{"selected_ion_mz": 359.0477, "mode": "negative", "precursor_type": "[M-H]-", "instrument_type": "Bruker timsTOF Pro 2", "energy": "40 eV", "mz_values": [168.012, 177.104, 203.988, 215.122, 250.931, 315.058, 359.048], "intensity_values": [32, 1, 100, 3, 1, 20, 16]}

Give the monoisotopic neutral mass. 360.0547
PRECURSOR_FORMULA: C14H16ClN2O5S-
Label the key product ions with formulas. 315.058 C13H16ClN2O3S-, 203.988 C7H7ClNO2S-, 168.012 C7H6NO2S-
What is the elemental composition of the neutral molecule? C14H17ClN2O5S
Equivalents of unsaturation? 7
Groups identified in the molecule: carboxylic acid; amide; sulfonamide; benzene ring; piperidine; aryl chloride
Give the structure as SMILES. CNS(=O)(=O)c1ccc(Cl)c(C(=O)N2CCCC(C(=O)O)C2)c1
